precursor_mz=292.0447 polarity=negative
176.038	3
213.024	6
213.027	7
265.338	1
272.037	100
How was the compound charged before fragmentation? [M-H]-. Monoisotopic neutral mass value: 293.0522. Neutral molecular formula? C14H12FNO3S. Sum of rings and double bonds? 9. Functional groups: ester, amide, methoxy, benzene ring, thiophene, aryl fluoride. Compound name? methyl 4-fluoro-3-[2-(thiophen-2-yl)acetamido]benzoate. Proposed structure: COC(=O)c1ccc(F)c(NC(=O)Cc2cccs2)c1. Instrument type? Bruker timsTOF Pro 2. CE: 20 eV. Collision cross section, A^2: 168.8.
